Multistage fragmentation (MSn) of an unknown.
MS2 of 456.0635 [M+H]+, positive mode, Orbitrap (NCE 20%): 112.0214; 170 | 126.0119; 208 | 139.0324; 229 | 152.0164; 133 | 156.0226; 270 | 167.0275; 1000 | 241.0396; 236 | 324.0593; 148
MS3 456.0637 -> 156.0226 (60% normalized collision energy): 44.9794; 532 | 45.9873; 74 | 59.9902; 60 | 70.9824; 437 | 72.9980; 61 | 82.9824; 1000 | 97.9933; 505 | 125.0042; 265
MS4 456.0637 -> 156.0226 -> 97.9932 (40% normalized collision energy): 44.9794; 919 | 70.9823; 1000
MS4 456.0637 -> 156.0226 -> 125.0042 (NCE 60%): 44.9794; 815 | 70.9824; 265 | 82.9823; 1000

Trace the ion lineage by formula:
C16H18N5O7S2+ -(C11H12N2O6S)-> C5H6N3OS+ -(C2H4NO)-> C3H2N2S+
C16H18N5O7S2+ -(C11H12N2O6S)-> C5H6N3OS+ -(CH3O)-> C4H3N3S+
Q: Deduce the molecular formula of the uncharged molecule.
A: C16H17N5O7S2
Q: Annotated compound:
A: cefotaxime
Q: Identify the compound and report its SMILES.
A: CON=C(C(=O)NC1C(=O)N2C(C(=O)O)=C(COC(C)=O)CSC12)c1csc(N)n1
